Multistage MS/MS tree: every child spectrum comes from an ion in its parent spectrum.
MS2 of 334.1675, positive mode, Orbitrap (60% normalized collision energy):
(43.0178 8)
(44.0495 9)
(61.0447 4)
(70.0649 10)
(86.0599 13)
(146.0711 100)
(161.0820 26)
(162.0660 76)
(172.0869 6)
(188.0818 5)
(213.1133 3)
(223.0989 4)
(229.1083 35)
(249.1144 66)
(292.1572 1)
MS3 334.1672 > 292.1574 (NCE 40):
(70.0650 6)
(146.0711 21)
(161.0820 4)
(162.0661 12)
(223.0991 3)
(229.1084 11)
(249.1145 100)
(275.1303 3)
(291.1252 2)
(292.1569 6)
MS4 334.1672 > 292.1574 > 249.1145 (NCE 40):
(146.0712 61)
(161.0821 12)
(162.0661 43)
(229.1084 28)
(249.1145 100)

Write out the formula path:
C16H21FN5O2+ -(C2H2O)-> C14H19FN5O+ -(C2H5N)-> C12H14FN4O+
Anyone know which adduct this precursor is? [M+H]+. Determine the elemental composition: C16H20FN5O2. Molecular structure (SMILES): CC(=O)N1CCN(c2cc(-c3noc(C(C)(C)F)n3)ccn2)CC1.
